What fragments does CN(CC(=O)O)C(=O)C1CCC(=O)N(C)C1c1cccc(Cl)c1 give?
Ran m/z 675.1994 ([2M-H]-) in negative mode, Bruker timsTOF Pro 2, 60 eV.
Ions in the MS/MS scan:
84.044;3(C4H6NO-) 88.040;19(C3H6NO2-) 194.038;6(C10H9ClNO-) 220.053;18(C12H11ClNO-) 236.084;100(C13H15ClNO-) 248.048;11(C13H11ClNO2-) 250.065;5(C13H13ClNO2-) 337.097;16(C16H18ClN2O4-)
Ion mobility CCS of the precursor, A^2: 248.2
